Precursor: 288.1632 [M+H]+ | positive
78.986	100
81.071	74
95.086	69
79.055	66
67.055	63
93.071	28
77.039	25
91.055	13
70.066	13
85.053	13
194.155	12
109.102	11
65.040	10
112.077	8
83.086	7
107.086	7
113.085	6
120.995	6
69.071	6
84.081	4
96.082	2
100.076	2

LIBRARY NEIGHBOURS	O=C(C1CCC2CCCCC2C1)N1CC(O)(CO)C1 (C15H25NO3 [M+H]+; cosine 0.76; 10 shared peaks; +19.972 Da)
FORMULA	C14H25NO3S
PRECURSOR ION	C14H26NO3S+
RDBE	3
SMILES	CS(=O)(=O)CC(=O)N1CCCC1CC1CCCCC1
NAME	1-[2-(cyclohexylmethyl)pyrrolidin-1-yl]-2-methanesulfonylethan-1-one
INSTRUMENT	Bruker timsTOF Pro 2
COLLISION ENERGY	60 eV
CCS	171.3
